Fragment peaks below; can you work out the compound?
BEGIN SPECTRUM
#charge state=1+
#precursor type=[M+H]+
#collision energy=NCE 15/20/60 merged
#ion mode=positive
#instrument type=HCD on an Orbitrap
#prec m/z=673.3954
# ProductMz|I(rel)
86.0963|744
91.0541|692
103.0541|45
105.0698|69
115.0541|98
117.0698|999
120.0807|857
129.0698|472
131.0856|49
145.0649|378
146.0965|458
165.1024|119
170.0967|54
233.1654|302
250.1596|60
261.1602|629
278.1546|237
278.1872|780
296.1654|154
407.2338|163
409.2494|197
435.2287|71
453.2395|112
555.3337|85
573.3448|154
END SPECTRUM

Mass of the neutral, [M+H]+ basis: 673.3954 - 1.0073 = 672.3881 Da
Candidates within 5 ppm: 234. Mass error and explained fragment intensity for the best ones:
C29H50F2N10O6 -0.2 ppm, 100%
C33H53N8O5P +0.7 ppm, 98%
C39H52N4O6 -0.8 ppm, 100%
Coverage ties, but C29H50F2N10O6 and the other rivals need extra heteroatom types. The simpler C39H52N4O6 is right (-0.8 ppm; RDBE 16).
Subformula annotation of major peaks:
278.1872 C15H24N3O2+, loss of C24H29NO4
261.1602 C15H21N2O2+, loss of C24H32N2O4
146.0965 C10H12N+, loss of C29H41N3O6
145.0649 C10H9O+, loss of C29H44N4O5
129.0698 C10H9+, loss of C29H44N4O6
120.0807 C8H10N+, loss of C31H43N3O6; phenylalanine immonium
117.0698 C9H9+, loss of C30H44N4O6
91.0541 C7H7+, loss of C32H46N4O6; benzyl/tropylium
86.0963 C5H12N+, loss of C34H41N3O6; leucine/isoleucine immonium
Which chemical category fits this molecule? Hybrid peptides
Formula C39H52N4O6 - structure CC(C)CC(NC(=O)C(Cc1ccccc1)CC(O)C(Cc1ccccc1)NC(=O)OC(C)(C)C)C(=O)NC(Cc1ccccc1)C(N)=O.
